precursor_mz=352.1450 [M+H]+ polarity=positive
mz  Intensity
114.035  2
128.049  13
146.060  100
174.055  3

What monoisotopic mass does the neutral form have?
351.1383
Candidate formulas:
C10H24F3N5OS2 (+0.8 ppm), C13H26N3O4PS (-1.3 ppm), C23H17N3O (+1.6 ppm), C20H18FN3O2 (-1.7 ppm), C15H27ClNO4P (+3.1 ppm); 32 CHNOPSFCl formulas within 5 ppm
Formula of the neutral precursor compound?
C20H18FN3O2
Known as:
2-(3-{[(5-fluoropyridin-2-yl)oxy]methyl}pyrrolidine-1-carbonyl)quinoline
Propose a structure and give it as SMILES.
O=C(c1ccc2ccccc2n1)N1CCC(COc2ccc(F)cn2)C1
Instrument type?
Orbitrap ID-X
Which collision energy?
NCE 60%
